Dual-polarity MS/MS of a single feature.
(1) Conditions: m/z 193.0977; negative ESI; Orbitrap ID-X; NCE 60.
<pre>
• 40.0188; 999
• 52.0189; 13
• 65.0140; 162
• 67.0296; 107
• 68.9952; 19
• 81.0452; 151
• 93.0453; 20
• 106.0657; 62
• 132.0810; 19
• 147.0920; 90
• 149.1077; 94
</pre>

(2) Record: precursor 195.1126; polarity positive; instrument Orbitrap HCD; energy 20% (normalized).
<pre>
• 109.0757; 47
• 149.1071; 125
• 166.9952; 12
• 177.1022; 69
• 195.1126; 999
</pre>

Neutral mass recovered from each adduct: 194.1050 from 193.0977 as [M-H]-, 194.1053 from 195.1126 as [M+H]+.
FORMULA: C10H14N2O2
FRAGMENTS: from the [M-H]- precursor, 149.1077 C9H13N2-, 147.0920 C9H11N2-, 81.0452 C4H5N2-, 67.0296 C3H3N2-, 65.0140 C3HN2-
SMILES: O=C(O)c1cc(C2CCCCC2)[nH]n1
